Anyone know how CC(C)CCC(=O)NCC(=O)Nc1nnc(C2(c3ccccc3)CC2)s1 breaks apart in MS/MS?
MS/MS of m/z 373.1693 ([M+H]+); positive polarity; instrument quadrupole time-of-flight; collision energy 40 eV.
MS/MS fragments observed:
m/e       Height    Annotation
218.0755  999       C11H12N3S+
176.0537  152
189.0361  101
143.0734  90
117.0705  83        C9H9+
230.0761  39        C12H12N3S+
142.0662  36
149.0428  31
